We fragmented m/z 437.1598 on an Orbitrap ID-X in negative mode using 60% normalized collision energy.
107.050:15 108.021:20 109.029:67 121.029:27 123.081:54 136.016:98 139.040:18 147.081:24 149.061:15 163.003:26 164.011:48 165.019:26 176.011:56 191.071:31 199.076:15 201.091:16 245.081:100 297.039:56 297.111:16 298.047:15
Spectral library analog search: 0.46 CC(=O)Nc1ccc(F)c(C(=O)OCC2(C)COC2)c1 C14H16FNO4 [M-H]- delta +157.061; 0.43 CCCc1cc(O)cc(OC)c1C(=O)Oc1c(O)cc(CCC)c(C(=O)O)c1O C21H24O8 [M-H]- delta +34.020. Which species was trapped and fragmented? [M-H]-. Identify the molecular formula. C25H26O7. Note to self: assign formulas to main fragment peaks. 298.047 C16H10O6-; 297.111 C18H17O4-; 297.039 C16H9O6-; 245.081 C14H13O4-; 201.091 C13H13O2-; 199.076 C13H11O2-; 109.029 C6H5O2-; 108.021 C6H4O2-. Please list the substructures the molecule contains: phenol; alcohol; benzene ring; prenyl. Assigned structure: c1(CC=C(C)C)c(-c2ccc(O)cc2O)oc2c(CC(O)C(=C)C)c(O)cc(O)c2c1=O.
